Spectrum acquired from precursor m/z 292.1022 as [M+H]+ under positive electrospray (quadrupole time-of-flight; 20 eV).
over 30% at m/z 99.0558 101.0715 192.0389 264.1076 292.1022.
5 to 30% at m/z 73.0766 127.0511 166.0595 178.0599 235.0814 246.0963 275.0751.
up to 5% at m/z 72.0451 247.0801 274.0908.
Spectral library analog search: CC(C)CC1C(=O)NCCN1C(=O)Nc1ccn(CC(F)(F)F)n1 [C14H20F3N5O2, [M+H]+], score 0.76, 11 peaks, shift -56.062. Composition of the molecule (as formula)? C10H12F3N5O2. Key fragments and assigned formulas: 264.1076 C9H13F3N5O+; 235.0814 C8H10F3N4O+; 192.0389 C6H5F3N3O+; 166.0595 C5H7F3N3+; 127.0511 C5H7N2O2+; 101.0715 C4H9N2O+; 99.0558 C4H7N2O+; 73.0766 C3H9N2+. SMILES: C1C(=O)NCCN1C(=O)Nc1ccn(CC(F)(F)F)n1.
